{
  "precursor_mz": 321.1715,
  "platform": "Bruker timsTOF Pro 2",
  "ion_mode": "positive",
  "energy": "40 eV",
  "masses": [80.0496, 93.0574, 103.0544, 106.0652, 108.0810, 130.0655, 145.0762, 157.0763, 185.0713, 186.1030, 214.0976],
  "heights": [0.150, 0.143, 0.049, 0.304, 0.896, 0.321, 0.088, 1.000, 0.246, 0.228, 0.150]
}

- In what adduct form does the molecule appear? [M+H]+
- Formula, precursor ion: C19H21N4O+
- Fragment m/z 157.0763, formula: C10H9N2+
- From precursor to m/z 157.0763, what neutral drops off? C9H12N2O
- Formula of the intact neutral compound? C19H20N4O
- RDB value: 12
- Substructures: tertiary amine; benzene ring; pyridine
- 2D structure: CC(c1cccnc1)N(C)Cc1ccc(Oc2cnccn2)cc1
- Name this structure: methyl({[4-(pyrazin-2-yloxy)phenyl]methyl})[1-(pyridin-3-yl)ethyl]amine
